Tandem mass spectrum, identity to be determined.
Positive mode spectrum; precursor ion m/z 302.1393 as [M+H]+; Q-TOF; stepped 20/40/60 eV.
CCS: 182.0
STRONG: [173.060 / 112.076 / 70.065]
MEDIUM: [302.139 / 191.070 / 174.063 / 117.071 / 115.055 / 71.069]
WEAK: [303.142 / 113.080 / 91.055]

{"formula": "C17H19NO4", "smiles": "CC(=O)N1CCC(OC(=O)c2cc3cc(C)c(C)cc3o2)C1"}
